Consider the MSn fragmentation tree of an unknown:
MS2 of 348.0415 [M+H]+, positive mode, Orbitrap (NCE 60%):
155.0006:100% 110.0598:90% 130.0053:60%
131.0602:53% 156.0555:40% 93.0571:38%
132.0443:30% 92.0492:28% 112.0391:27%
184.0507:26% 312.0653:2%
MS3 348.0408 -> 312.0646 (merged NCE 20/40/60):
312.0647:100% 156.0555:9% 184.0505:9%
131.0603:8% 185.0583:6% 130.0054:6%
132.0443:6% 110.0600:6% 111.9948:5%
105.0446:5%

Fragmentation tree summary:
C15H12Cl2N5O+ -(ClH)-> C15H11ClN5O+
FORMULA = C15H11Cl2N5O
SMILES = O=c1c(Cl)c(NCc2ccccn2)cnn1-c1cccc(Cl)n1
